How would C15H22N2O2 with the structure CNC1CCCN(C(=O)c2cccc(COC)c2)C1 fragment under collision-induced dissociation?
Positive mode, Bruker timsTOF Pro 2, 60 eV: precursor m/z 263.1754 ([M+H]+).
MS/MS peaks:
# strong [30-100%]
89.0386 [C7H5+]
# medium [5-30%]
77.0386 [C6H5+]; 91.0542 [C7H7+]; 121.0648 [C8H9O+]
# weak [0-5%]
63.0234 [C5H3+]; 119.0493 [C8H7O+]; 149.0597 [C9H9O2+]
Collision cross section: 165.9
